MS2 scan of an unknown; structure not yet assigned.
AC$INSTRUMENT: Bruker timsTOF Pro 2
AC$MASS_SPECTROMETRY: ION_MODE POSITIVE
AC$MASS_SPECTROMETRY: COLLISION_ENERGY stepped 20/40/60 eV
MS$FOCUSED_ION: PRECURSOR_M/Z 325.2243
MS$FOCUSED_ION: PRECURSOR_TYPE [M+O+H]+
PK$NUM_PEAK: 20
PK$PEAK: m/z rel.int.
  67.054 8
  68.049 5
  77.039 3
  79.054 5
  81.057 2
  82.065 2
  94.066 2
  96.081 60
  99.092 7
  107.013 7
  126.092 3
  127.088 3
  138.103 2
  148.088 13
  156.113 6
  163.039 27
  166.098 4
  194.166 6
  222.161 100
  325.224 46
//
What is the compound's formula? C16H28N4O2. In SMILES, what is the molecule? CC(C)Cc1noc(CNC2CCCC2N2CCC(O)C2)n1.
